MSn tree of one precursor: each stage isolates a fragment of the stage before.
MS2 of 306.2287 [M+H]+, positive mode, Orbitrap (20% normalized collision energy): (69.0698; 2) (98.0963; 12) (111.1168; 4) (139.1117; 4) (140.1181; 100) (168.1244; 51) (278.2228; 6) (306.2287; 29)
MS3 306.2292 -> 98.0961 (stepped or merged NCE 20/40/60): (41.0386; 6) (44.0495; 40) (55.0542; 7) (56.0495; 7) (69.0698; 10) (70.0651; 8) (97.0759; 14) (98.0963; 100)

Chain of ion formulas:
C16H28N5O+ -(C10H16N4O)-> C6H12N+
Give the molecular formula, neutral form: C16H27N5O. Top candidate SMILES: C1CCCC(C)C1CC(=O)N1CCCC(Cc2nn[nH]n2)C1.
